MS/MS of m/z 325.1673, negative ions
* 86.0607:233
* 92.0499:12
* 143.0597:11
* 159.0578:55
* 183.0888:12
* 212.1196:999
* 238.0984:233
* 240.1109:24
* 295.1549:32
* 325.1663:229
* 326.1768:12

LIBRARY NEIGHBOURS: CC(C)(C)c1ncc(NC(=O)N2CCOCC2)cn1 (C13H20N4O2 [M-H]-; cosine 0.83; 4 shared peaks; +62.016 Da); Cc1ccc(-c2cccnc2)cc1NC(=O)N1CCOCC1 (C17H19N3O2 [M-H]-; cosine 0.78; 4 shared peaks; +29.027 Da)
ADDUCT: [M-H]-
CANDIDATE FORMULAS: C18H22N4O2 (+0.9 ppm), C14H27FO7 (+1.5 ppm), C10H26N6O4S (+2.9 ppm), C12H24F2N4O4 (-6.1 ppm); 33 CHNOPSFCl formulas within 10 ppm
FORMULA: C18H22N4O2
FRAGMENTS: 295.1549 C17H19N4O-; 238.0984 C14H12N3O-; 212.1196 C13H14N3-; 86.0607 C4H8NO-
SMILES: Cc1c(C2CC2)nn(-c2ccccc2)c1NC(=O)N1CCOCC1
NAME: N-(3-cyclopropyl-4-methyl-1-phenyl-1H-pyrazol-5-yl)morpholine-4-carboxamide
INSTRUMENT: Bruker timsTOF Pro 2
COLLISION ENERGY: 40 eV
CCS: 184.9
